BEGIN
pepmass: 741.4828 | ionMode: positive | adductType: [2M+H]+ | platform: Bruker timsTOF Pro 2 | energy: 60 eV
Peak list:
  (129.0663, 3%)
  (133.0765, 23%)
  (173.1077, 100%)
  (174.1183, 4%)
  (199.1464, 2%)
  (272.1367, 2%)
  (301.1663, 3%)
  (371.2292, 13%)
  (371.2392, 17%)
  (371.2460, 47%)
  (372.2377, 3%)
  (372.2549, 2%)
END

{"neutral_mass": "370.2369", "formula": "C21H30N4O2", "fragments": "371.2460 C21H31N4O2+; 173.1077 C11H13N2+; 133.0765 C8H9N2+", "smiles": "C(=O)(NC(C)(C)c1nc2ccccc2n1C)C1CC(=O)N(C(CC)CC)C1"}
